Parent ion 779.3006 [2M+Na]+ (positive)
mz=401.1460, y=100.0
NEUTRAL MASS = 378.1555
FORMULA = C20H21F3N2O2
PRECURSOR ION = C40H42F6N4NaO4+
INSTRUMENT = Bruker timsTOF Pro 2
COLLISION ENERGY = 20 eV
CCS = 269.1
